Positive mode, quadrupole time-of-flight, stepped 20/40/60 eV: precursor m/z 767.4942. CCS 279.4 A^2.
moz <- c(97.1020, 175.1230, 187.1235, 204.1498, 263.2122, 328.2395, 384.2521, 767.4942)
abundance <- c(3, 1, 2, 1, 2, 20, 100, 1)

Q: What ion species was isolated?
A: [2M+H]+
Q: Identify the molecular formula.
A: C20H29N7O
Q: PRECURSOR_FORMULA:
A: C40H59N14O2+
Q: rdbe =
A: 10
Q: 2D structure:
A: CC1(C(=O)NCC23CCCC2CN(c2ccc4nnnn4n2)C3)CCCCC1
